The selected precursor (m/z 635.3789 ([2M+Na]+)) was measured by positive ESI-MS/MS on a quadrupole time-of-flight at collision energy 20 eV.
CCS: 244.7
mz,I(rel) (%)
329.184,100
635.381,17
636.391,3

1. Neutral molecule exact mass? 306.1943
2. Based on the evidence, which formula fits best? C17H26N2O3
3. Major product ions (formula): 329.184 C17H26N2NaO3+
